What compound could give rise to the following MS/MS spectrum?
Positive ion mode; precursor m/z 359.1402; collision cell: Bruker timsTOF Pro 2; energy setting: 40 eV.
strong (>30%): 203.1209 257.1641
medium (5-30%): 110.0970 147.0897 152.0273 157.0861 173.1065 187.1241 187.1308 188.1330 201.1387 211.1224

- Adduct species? [M+Na]+
- Computed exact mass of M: 336.1508
- Precursor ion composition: C17H24N2NaO3S+
- Calculated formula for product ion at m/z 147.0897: C7H12N2Na+
- Neutral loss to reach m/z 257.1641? CH3NaO2S
- Candidate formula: C17H24N2O3S
- Rings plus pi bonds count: 7
- Annotated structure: CS(=O)(=O)CCCC(=O)N1CCN(CC2CC2)c2ccccc21
